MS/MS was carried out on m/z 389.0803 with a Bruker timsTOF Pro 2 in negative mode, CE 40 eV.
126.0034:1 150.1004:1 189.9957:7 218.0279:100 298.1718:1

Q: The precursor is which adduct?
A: [M-H]-
Q: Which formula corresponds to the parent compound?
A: C18H18N2O6S
Q: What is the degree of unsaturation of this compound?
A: 11
Q: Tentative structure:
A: O=C(O)CC1COCCN1C(=O)c1csc(-c2ccc3c(c2)OCCO3)n1
